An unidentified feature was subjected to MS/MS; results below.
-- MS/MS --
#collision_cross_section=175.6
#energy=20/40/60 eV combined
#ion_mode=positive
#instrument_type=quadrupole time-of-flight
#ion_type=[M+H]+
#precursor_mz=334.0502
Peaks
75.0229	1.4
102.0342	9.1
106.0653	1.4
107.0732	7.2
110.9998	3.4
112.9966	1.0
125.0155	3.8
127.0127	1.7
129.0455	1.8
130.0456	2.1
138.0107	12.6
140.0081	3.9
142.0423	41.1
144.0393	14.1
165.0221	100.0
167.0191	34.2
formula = C16H13Cl2N3O
smiles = Cc1c(Cl)cccc1NC(=O)CNc1cccc(Cl)c1C#N
